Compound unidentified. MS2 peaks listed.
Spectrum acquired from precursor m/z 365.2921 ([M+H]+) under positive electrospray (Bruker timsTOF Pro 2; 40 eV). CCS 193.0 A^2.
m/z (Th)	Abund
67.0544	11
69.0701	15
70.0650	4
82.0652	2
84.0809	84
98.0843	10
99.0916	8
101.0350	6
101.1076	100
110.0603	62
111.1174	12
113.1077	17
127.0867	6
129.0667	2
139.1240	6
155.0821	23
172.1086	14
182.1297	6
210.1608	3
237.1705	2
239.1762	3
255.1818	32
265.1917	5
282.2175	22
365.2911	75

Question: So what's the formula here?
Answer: C20H36N4O2
Question: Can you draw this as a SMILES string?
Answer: CC1CCCC(NC(=O)C(=O)N2CCC(N3CCN(C)CC3)CC2)CC1
Question: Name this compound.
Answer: N-(4-methylcycloheptyl)-2-[4-(4-methylpiperazin-1-yl)piperidin-1-yl]-2-oxoacetamide
